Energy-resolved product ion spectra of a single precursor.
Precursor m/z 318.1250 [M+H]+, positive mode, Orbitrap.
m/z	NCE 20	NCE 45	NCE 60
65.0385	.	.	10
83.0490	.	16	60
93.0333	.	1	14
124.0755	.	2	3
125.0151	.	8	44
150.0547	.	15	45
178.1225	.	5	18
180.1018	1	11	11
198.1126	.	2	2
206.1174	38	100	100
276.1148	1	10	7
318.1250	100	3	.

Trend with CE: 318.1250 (C18H21ClNO2+) dominant early, 206.1174 (C12H16NO2+) dominant late.
Q: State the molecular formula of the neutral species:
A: C18H20ClNO2
Q: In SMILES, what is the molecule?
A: c1(Cl)ccc(C2CC(=O)N(C)C3=C2C(=O)CC(C)(C)C3)cc1
